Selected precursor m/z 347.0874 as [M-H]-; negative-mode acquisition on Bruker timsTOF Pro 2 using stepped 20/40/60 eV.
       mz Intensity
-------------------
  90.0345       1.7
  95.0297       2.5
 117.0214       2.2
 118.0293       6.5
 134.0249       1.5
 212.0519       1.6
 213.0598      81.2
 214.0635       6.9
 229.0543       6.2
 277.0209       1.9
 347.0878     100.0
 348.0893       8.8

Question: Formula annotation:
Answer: C17H17FN2O3S
Question: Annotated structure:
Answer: CC1(NS(=O)(=O)c2ccc(NC(=O)c3ccc(F)cc3)cc2)CC1
